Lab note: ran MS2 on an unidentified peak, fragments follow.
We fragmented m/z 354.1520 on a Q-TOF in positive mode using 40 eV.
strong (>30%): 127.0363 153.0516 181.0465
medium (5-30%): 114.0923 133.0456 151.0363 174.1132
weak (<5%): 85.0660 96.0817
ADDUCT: [M+H]+
FORMULA: C18H21F2NO4
SMILES: O=C(O)CCN(CC1CCCO1)C(=O)C1CC1c1c(F)cccc1F
